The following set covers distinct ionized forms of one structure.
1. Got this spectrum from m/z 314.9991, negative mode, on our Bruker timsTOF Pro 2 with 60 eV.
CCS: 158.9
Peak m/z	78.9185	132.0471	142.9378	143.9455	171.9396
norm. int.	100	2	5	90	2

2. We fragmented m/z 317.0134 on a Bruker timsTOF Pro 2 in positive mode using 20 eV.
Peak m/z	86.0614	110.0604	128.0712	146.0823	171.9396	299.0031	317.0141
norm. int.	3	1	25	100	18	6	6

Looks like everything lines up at 316.0064 from 314.9991 as [M-H]-; 316.0061 from 317.0134 as [M+H]+ neutral.
{"formula": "C11H13BrN2O4", "fragments": "from the [M+H]+ precursor, 299.0031 C11H12BrN2O3+; 171.9396 C5H3BrNO+; 146.0823 C6H12NO3+; 128.0712 C6H10NO2+", "smiles": "O=C(O)CC1CN(C(=O)c2cc(Br)c[nH]2)CCO1"}
